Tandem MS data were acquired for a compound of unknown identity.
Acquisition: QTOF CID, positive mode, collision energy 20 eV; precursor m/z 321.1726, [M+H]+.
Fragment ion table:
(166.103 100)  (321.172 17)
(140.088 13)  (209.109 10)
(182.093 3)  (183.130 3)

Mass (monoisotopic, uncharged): 320.1649. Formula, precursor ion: C16H22FN4O2+. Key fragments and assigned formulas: 209.109 C11H14FN2O+, 166.103 C10H13FN+, 140.088 C8H11FN+. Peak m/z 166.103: C10H13FN+. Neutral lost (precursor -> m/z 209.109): C5H8N2O. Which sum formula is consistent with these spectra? C16H21FN4O2. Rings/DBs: 8. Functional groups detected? aniline nitrogen; urea; benzene ring; aryl fluoride. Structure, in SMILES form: Cc1cc(CNC(=O)NC(C)c2cc(F)ccc2N(C)C)on1. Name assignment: 1-{1-[2-(dimethylamino)-5-fluorophenyl]ethyl}-3-[(3-methyl-1,2-oxazol-5-yl)methyl]urea.
